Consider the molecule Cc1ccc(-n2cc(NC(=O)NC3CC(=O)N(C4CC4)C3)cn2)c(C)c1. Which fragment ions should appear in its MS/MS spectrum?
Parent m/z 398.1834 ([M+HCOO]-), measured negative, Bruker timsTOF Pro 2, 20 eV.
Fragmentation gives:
    352.178	1.00 (C19H22N5O2-)
    229.110	0.55 (C12H13N4O-)
    186.104	0.08 (C11H12N3-)
